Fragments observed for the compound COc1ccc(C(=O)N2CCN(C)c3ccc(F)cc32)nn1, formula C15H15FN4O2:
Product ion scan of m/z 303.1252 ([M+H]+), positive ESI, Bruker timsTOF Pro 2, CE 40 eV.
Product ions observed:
81.045 46
82.029 24
109.040 183
137.035 96
150.060 26
151.067 288
164.075 20
165.083 221
166.090 999
